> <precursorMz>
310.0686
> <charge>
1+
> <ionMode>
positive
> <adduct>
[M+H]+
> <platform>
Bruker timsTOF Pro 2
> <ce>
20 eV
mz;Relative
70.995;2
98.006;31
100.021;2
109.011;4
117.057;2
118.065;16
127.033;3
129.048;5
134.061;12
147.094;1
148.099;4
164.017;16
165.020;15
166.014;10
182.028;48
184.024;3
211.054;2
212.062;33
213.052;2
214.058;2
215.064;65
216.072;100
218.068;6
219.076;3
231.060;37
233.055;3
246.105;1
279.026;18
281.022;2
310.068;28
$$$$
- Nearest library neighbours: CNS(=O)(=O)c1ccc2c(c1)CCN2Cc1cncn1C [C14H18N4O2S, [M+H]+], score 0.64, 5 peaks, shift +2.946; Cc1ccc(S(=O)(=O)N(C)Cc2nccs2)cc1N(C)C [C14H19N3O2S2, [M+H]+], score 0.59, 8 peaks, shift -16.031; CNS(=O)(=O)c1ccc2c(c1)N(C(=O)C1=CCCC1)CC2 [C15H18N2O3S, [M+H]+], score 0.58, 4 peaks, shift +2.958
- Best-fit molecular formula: C13H15N3O2S2
- Identify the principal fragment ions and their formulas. 216.072 C12H12N2S+, 215.064 C12H11N2S+, 182.028 C8H8NO2S+
- Groups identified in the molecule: aniline nitrogen; sulfonamide; benzene ring; thiazole
- Proposed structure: CNS(=O)(=O)c1ccc2c(c1)CCN2Cc1cscn1
